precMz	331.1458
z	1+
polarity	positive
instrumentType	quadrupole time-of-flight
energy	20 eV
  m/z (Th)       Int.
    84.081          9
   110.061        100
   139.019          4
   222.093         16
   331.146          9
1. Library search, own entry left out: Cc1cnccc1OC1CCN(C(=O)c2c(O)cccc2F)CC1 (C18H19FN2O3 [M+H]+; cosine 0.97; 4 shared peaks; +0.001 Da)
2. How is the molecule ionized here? [M+H]+
3. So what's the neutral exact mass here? 330.1380
4. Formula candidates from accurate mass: C18H19FN2O3 (+1.7 ppm), C8H20F2N8O2S (-3.9 ppm), C13H22N4O4S (+7.1 ppm); 57 CHNOPSFCl formulas within 10 ppm
5. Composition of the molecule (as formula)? C18H19FN2O3
6. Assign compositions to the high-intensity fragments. 222.093 C12H13FNO2+; 110.061 C6H8NO+; 84.081 C5H10N+
7. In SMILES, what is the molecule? Cc1cnccc1OC1CCN(C(=O)c2cccc(F)c2O)CC1
